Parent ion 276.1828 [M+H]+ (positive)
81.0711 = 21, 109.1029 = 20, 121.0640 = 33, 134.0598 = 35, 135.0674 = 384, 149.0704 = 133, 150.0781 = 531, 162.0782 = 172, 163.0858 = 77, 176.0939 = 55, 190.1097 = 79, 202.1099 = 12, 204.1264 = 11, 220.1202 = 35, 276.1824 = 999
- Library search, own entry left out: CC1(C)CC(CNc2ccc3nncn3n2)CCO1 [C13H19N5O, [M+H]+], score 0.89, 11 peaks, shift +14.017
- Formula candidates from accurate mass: C12H26N3O2P (-2.7 ppm), C14H21N5O (+3.3 ppm), C14H29NS2 (+5.0 ppm), C9H21F4N5 (+8.0 ppm); 8 CHNOPSFCl formulas within 10 ppm
- Formula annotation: C14H21N5O
- Precursor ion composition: C14H22N5O+
- Determine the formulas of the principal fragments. 190.1097 C9H12N5+, 176.0939 C8H10N5+, 162.0782 C7H8N5+, 150.0781 C6H8N5+, 135.0674 C6H7N4+
- Neutral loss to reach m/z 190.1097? C5H10O
- Annotated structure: Cc1nnc2ccc(NCC3CCOC(C)(C)C3)nn12
- Assigned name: N-[(2,2-dimethyloxan-4-yl)methyl]-3-methyl-[1,2,4]triazolo[4,3-b]pyridazin-6-amine
- Instrument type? Bruker timsTOF Pro 2
- Energy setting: 40 eV
- CCS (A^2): 173.0
